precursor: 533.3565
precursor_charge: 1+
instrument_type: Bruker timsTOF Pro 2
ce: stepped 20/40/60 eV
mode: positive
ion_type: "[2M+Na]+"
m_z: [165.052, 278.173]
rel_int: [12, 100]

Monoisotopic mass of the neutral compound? 255.1834
What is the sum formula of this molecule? C14H25NO3
What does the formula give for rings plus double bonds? 3
Inferred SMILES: CC(C)C1CCCN1C(=O)CC(C)(C)CC(=O)O
